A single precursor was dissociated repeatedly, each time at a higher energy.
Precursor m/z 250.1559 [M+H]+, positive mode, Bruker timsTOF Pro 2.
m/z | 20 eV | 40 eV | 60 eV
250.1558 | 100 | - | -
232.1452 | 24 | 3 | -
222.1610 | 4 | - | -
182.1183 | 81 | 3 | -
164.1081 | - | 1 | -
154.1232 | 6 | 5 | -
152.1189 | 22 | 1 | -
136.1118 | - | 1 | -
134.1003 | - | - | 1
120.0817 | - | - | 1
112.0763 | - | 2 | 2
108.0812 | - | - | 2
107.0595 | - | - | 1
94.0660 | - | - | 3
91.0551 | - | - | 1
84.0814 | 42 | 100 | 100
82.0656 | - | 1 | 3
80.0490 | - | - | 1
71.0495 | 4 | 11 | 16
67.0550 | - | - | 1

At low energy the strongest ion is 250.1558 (C13H20N3O2+), but at high energy 84.0814 (C5H10N+) outgrows it.
1. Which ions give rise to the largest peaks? 232.1452 C13H18N3O+; 182.1183 C10H16NO2+; 152.1189 C8H14N3+; 84.0814 C5H10N+; 71.0495 C4H7O+
2. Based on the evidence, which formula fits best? C13H19N3O2
3. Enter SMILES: O=C(C1CCCO1)N1CCCC(n2cccn2)C1
